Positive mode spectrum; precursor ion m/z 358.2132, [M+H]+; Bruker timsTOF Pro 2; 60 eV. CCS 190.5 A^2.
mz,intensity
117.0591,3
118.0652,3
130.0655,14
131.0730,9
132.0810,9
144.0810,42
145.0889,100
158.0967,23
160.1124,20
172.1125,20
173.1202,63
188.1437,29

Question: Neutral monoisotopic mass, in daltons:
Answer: 357.2052
Question: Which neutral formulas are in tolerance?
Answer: C12H29ClFN7O2 (+1.1 ppm), C20H27N3O3 (+1.9 ppm), C12H31N5O5S (+3.7 ppm), C14H29F2N3O5 (-4.5 ppm), C12H28FN5O6 (+10.0 ppm); 41 CHNOPSFCl formulas within 10 ppm
Question: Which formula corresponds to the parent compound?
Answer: C20H27N3O3
Question: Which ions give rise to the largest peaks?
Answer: 188.1437 C13H18N+, 173.1202 C12H15N+, 172.1125 C12H14N+, 160.1124 C11H14N+, 158.0967 C11H12N+, 145.0889 C10H11N+, 144.0810 C10H10N+, 130.0655 C9H8N+
Question: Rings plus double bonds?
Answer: 9
Question: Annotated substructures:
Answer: methoxy; aniline nitrogen; benzene ring
Question: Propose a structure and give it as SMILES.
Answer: CC(C)c1cccc2c1N(Cc1nnc(C3(OC)CCOC3)o1)CCC2
